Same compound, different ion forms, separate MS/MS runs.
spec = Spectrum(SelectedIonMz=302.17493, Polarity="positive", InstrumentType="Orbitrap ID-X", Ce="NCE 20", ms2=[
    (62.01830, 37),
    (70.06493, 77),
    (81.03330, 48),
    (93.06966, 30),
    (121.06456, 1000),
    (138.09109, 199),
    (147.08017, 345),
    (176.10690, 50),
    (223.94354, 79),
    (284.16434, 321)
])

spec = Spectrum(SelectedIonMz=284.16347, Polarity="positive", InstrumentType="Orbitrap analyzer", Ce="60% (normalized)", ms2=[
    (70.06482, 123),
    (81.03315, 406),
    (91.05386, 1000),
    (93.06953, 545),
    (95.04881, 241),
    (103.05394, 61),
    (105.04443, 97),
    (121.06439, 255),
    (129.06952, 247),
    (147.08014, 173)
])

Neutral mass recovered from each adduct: 301.1677 from 302.17493 as [M+H]+, 301.1668 from 284.16347 as [M+H-H2O]+.
Formula: C18H23NO3
Major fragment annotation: from the [M+H-H2O]+ precursor, 129.06952 C10H9+; 121.06439 C8H9O+; 93.06953 C7H9+; 91.05386 C7H7+; 81.03315 C5H5O+
Enter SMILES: CC(O)(CNC(=O)CCCc1ccccc1)Cc1ccco1
